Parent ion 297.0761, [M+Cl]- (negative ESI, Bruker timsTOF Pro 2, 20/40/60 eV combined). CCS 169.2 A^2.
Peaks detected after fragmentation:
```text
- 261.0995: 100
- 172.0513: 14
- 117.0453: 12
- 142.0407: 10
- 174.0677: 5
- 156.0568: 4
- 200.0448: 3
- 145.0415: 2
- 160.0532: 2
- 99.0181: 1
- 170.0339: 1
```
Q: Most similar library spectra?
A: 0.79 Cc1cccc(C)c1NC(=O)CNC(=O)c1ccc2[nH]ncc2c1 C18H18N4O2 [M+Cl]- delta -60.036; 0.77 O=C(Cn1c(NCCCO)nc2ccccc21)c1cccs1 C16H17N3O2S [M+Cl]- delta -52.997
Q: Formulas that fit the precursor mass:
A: C12H14N4O3 (+0.4 ppm), C11H18O7 (+5.5 ppm), C10H19N2O4P (-5.9 ppm), C11H19ClN2O3 (-6.6 ppm), C12H14F4N2 (-10.0 ppm); 17 CHNOPSFCl formulas within 10 ppm
Q: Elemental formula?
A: C12H14N4O3
Q: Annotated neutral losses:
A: ClH (hydrogen chloride) to 261.0995
Q: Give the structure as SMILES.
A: O=C(CNC(=O)c1ccc2[nH]ncc2c1)NCCO
Q: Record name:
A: N-(2-hydroxyethyl)-2-[(1H-indazol-5-yl)formamido]acetamide
